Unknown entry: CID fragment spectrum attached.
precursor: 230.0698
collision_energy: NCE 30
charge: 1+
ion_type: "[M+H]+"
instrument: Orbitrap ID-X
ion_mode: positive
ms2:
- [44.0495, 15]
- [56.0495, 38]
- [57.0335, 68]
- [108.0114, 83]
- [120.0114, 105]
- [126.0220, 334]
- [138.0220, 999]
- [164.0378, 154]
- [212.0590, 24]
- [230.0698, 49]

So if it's [M+H]+, the molecule itself is 230.0698 - 1.0073 = 229.0625 Da.
My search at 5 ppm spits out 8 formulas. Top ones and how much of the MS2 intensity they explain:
C5H13FN3O4P -1.1 ppm, 7%
C6H15NO6S +2.2 ppm, 100%
C9H12ClN3O2 +3.1 ppm, 8%
C7H11N5O2S -3.6 ppm, 17%
C8H12N3O3P +3.9 ppm, 80%
The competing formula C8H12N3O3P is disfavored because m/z 120.0114, explained by C6H15NO6S as C3H6NO2S+, is not a subformula ion of it.
Top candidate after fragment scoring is C6H15NO6S at +2.2 ppm with RDBE 0.
Annotated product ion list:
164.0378 C5H10NO3S+, loss of CH6O3
138.0220 C3H8NO3S+, loss of C3H8O3
126.0220 C2H8NO3S+, loss of C4H8O3
120.0114 C3H6NO2S+, loss of C3H10O4
108.0114 C2H6NO2S+, loss of C4H10O4
57.0335 C3H5O+, loss of C3H11NO5S
56.0495 C3H6N+, loss of C3H10O6S
Each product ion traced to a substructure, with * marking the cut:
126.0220 *NCCS(=O)(=O)O
108.0114 *NCCS(*)(=O)=O
Solution: TES (C6H15NO6S), SMILES O=S(=O)(O)CCNC(CO)(CO)CO.
